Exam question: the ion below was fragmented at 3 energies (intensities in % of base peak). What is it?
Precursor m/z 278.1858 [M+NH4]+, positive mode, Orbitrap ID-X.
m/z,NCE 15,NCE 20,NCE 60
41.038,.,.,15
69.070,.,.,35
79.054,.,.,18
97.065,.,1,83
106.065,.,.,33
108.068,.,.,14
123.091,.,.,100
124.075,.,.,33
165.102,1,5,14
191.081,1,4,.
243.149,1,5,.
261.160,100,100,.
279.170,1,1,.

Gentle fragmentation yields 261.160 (C15H21N2O2+) as the main ion, while stronger fragmentation makes 123.091 (C7H11N2+) the main ion.
Product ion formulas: 261.160 C15H21N2O2+, 165.102 C9H13N2O+, 123.091 C7H11N2+, 106.065 C7H8N+, 97.065 C6H9O+, 79.054 C6H7+, 69.070 C5H9+, 41.038 C3H5+. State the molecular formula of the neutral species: C15H20N2O2. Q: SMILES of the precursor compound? CC(=O)Nc1cccc(NC(=O)C2CC2(C)C)c1C.
